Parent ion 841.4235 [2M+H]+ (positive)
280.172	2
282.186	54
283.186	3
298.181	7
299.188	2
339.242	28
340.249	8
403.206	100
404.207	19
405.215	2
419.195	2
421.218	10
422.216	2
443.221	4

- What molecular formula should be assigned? C22H32N2O4S
- Can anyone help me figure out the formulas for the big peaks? 298.181 C19H24NO2+, 282.186 C19H24NO+
- Can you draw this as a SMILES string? CC(C)NS(=O)(=O)Cc1ccc(CNC(=O)C23CC4CC(CC(O)(C4)C2)C3)cc1
- Instrument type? Bruker timsTOF Pro 2
- Which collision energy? 40 eV
- Collision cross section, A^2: 279.4
